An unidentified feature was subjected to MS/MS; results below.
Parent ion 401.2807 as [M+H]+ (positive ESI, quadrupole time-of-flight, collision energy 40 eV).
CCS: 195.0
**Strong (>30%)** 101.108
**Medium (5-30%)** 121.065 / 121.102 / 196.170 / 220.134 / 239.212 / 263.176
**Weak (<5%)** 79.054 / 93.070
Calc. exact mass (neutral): 400.2726
Which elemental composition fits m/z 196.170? C12H22NO+
For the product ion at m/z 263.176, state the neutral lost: C9H14O
Any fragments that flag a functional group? 121.065 = methoxybenzyl
So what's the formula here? C24H36N2O3
Assigned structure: COc1ccc(CCC(=O)N2CCCN(C(=O)CCC3CCCCC3)CC2)cc1
